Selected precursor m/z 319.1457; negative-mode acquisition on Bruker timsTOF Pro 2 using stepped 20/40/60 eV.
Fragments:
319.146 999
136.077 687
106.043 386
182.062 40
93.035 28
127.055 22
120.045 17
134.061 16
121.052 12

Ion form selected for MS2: [M-H]-
Which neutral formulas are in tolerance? C11H22FN6O2P (+1.2 ppm), C14H26Cl2N4 (-1.5 ppm), C20H20N2O2 (+1.6 ppm), C18H25O3P (-3.6 ppm), C18H19F3N2 (+9.2 ppm); 35 CHNOPSFCl formulas within 10 ppm
MolecularFormula: C20H20N2O2
What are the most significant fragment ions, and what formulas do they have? 182.062 C12H8NO-, 136.077 C8H10NO-, 106.043 C7H6O-
What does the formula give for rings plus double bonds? 12
Identify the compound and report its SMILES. c12ccccc1c(CNC(=O)N(C)Cc1cccc(O)c1)ccc2
